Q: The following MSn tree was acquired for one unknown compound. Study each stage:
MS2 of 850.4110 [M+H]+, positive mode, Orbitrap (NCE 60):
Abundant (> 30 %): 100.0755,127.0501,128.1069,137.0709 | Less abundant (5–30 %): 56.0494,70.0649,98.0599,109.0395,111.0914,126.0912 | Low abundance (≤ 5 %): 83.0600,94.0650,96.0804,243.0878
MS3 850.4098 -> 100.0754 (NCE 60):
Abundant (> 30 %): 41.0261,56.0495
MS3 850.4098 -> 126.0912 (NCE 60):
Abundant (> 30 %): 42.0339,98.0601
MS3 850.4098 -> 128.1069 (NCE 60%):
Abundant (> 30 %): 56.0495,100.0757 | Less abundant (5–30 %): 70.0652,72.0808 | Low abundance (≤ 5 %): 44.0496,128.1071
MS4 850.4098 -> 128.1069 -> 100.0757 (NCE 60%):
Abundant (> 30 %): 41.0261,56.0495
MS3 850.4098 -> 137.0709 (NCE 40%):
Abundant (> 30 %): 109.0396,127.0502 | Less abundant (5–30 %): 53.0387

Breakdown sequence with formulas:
C42H52N13O7+ -(C37H42N12O6)-> C5H10NO+
C42H52N13O7+ -(C35H40N12O6)-> C7H12NO+
C42H52N13O7+ -(C35H38N12O6)-> C7H14NO+ -(C2H4)-> C5H10NO+
C42H52N13O7+ -(C35H43N11O6)-> C7H9N2O+
Question: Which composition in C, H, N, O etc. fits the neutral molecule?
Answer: C42H51N13O7
Question: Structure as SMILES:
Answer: CCn1nc(C)cc1C(=O)Nc1nc2cc(C(N)=O)cc(OC)c2n1CC=CCn1c(NC(=O)c2cc(C)nn2CC)nc2cc(C(N)=O)cc(OCCCN3CCOCC3)c21
Question: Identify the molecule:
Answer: diABZI STING agonist-1
